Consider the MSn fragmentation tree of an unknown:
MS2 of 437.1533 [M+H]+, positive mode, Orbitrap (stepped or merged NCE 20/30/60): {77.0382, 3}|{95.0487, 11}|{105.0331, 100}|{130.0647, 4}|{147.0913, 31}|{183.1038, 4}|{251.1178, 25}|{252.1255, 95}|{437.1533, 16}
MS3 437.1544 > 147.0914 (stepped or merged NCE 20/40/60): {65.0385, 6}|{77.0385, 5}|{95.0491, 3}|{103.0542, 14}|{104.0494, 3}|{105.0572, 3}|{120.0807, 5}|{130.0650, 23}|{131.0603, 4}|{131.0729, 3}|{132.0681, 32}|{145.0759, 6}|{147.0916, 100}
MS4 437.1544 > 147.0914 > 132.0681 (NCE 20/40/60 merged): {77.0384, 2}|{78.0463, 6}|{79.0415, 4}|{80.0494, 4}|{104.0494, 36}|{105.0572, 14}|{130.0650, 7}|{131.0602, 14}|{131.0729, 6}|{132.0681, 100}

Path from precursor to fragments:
C24H25N2O4S+ -(C15H14O4S)-> C9H11N2+ -(CH3)-> C8H8N2+
Deduce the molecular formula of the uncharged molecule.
C24H24N2O4S
Compound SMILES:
c1ccccc1OCCS(=O)(=O)Nc1ccc2c(c1)CCCN2C(=O)c1ccccc1
